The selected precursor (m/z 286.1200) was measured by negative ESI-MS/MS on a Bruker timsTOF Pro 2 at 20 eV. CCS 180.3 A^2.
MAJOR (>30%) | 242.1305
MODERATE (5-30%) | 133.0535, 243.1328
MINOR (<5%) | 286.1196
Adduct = [M-H]-
Neutral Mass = 287.1270
Formula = C15H17N3O3
Fragments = 242.1305 C14H16N3O-; 133.0535 C8H7NO-
Smiles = Cc1cc(CN2CCOc3c(C(=O)O)cccc32)n(C)n1
Name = 4-[(1,3-dimethyl-1H-pyrazol-5-yl)methyl]-3,4-dihydro-2H-1,4-benzoxazine-8-carboxylic acid
